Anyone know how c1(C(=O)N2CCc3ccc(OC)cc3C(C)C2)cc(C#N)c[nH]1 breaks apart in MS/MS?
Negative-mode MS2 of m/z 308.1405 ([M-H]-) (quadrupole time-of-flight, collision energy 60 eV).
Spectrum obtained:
+++ (> 30 %) | 90.0214 [C5H2N2-], 91.0291 [C5H3N2-]
++ (5–30 %) | 89.0138 [C5HN2-], 116.0249 [C6H2N3-], 118.0169 [C6H2N2O-], 134.0352 [C6H4N3O-], 145.0536 [C9H7NO-]
+ (≤ 5 %) | 160.0764 [C10H10NO-]
